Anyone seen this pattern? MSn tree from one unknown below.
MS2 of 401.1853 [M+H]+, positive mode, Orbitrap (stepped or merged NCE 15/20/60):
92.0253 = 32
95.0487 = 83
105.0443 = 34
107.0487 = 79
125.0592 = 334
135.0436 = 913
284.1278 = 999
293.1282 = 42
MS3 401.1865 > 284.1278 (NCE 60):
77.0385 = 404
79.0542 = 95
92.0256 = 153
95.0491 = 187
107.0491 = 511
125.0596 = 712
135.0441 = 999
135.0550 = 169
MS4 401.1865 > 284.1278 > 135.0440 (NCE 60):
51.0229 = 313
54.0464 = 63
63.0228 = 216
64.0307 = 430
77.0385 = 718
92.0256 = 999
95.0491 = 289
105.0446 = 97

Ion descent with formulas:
C25H25N2O3+ -(C8H7N)-> C17H18NO3+ -(C9H11NO)-> C8H7O2+
Q: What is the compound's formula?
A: C25H24N2O3
Q: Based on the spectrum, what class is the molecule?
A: Organoheterocyclic compounds > Indoles and derivatives
Q: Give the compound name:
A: N-[2-(1H-indol-3-yl)-2-(4-methoxyphenyl)ethyl]-3-methoxybenzamide
Q: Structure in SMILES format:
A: COc1ccc(C(CNC(=O)c2cccc(OC)c2)c2c[nH]c3ccccc23)cc1
